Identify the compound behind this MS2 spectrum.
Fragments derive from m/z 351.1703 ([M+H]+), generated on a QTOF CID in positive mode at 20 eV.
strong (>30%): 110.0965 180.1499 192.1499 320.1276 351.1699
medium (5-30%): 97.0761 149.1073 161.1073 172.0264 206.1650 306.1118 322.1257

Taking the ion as [M+H]+, the neutral mass is 351.1703 - 1.0073 = 350.1630 Da.
A 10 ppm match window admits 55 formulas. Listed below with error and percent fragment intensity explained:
C11H20F2N8O3 +1.1 ppm, 91%
C16H23ClN6O +2.4 ppm, 91%
C14H19FN8O2 +4.4 ppm, 91%
C16H23ClN6O or C11H20F2N8O3? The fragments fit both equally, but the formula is C16H23ClN6O (+2.4 ppm, RDBE 8).
Consistent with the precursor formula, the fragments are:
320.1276 C15H19ClN5O+, loss of methylamine (CH5N)
306.1118 C14H17ClN5O+, loss of C2H7N
192.1499 C11H18N3+, loss of C5H6ClN3O
180.1499 C10H18N3+, loss of C6H6ClN3O
172.0264 C6H7ClN3O+, loss of C10H17N3
161.1073 C10H13N2+, loss of C6H11ClN4O
149.1073 C9H13N2+, loss of C7H11ClN4O
110.0965 C7H12N+, loss of C9H12ClN5O
97.0761 C5H9N2+, loss of C11H15ClN4O
Fragment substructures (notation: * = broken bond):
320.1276 *CCCC(CNc1nc(OC)ncc1Cl)C(*)c1ccnn1C
306.1118 *CCC(CNc1nc(OC)ncc1Cl)C(*)c1ccnn1C
192.1499 *CC1CCCN(C)C1c1ccnn1C
180.1499 *C1CCCN(C)C1c1ccnn1C
Pretty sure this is COc1ncc(Cl)c(NCC2CCCN(C)C2c2ccnn2C)n1 - formula checks out as C16H23ClN6O.
